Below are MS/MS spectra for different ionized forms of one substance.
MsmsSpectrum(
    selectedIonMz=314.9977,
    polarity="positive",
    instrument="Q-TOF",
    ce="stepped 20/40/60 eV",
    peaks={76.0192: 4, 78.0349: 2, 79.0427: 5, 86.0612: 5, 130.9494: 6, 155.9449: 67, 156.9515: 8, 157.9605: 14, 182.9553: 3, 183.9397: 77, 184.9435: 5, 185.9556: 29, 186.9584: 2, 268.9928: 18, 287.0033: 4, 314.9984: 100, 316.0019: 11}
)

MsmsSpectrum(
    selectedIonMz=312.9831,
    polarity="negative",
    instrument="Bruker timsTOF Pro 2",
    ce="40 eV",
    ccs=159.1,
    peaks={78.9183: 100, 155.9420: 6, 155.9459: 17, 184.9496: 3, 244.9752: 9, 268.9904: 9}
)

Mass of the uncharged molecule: 313.9904 from 314.9977 as [M+H]+, 313.9904 from 312.9831 as [M-H]-.
What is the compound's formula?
C11H11BrN2O4
Annotate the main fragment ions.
from the [M-H]- precursor, 244.9752 C11H6BrN2-; 155.9459 C5H3BrN-; 78.9183 Br-
Please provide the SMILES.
O=C(O)C1CN(C(=O)c2cncc(Br)c2)CCO1
